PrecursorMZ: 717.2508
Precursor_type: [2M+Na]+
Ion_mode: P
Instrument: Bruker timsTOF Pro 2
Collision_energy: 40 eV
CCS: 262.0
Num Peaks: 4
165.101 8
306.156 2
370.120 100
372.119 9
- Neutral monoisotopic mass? 347.1304
- Molecular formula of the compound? C17H21N3O3S
- Ion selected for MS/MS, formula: C34H42N6NaO6S2+
- Any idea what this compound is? N-methyl-1-[(quinolin-8-yl)methanesulfonyl]piperidine-2-carboxamide
- Can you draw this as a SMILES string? CNC(=O)C1CCCCN1S(=O)(=O)Cc1cccc2cccnc12
